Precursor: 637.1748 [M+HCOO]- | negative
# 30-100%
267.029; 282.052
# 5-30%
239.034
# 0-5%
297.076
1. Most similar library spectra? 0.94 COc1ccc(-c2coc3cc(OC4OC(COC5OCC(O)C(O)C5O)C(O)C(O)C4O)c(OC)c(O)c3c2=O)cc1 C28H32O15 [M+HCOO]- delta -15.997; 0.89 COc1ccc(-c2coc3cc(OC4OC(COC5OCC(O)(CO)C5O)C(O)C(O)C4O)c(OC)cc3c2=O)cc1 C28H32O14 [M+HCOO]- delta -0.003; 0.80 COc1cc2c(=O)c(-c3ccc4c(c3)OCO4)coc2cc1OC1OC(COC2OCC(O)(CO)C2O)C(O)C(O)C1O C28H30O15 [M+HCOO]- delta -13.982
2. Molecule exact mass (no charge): 592.1792
3. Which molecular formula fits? C28H32O14
4. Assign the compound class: Isoflavonoid O-glycosides
5. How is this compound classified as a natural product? Shikimates and Phenylpropanoids; Isoflavonoids; Isoflavones
6. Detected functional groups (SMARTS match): alcohol; methoxy; glycoside; benzene ring
7. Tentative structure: COc1ccc(-c2coc3c(OC)c(OC4OC(COC5OCC(O)(CO)C5O)C(O)C(O)C4O)ccc3c2=O)cc1
8. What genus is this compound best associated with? Glycosmis
9. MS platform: Orbitrap ID-X
10. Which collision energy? NCE 60%
